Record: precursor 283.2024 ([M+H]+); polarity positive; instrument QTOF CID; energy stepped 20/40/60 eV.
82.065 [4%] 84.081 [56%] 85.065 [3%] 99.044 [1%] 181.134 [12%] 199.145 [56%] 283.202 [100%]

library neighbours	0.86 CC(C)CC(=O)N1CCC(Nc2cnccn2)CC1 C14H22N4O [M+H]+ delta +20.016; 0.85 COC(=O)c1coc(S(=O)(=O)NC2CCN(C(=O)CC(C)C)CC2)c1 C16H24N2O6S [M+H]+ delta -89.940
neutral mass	282.1943
candidate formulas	C15H26N2O3 (+2.8 ppm), C13H28F2N2S (+3.5 ppm), C9H27N6O2P (+6.4 ppm), C8H23FN8O2 (+8.2 ppm); 10 CHNOPSFCl formulas within 10 ppm
formula	C15H26N2O3
diagnostic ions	84.081 = tetrahydropyridinium (piperidine type)
name	N-[1-(2,2-dimethylpropanoyl)piperidin-4-yl]oxolane-3-carboxamide
smiles	O=C(NC1CCN(C(=O)C(C)(C)C)CC1)C1CCOC1
